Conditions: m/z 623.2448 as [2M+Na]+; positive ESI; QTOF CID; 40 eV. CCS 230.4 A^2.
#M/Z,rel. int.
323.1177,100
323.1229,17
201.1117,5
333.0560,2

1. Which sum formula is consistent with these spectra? C14H18F2N2O3
2. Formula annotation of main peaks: 323.1177 C14H18F2N2NaO3+
